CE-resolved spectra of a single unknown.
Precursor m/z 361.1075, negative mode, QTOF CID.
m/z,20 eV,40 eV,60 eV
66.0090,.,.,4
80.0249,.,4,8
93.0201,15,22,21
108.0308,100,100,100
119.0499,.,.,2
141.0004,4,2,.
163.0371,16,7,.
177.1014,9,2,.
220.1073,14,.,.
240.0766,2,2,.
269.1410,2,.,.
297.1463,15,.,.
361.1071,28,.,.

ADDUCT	[M-H]-
FRAGMENTS	163.0371 C5H3N6O-; 108.0308 C3H2N5-
FORMULA	C15H18N6O3S
NAME	N-{2,2-dimethyl-1-[3-(4H-1,2,4-triazol-3-yl)-1,2,4-oxadiazol-5-yl]propyl}benzenesulfonamide
SMILES	CC(C)(C)C(NS(=O)(=O)c1ccccc1)c1nc(-c2nnc[nH]2)no1
